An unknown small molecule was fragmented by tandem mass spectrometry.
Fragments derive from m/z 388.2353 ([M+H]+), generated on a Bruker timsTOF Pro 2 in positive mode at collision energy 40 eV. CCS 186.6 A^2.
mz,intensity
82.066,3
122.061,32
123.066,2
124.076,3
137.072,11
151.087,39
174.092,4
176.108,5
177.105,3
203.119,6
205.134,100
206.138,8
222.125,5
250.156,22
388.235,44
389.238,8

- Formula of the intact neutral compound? C20H29N5O3
- In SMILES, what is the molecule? COc1cccc(CN2CCC(N3C(=O)NC4CN(C(C)=O)CCC43)CC2)n1
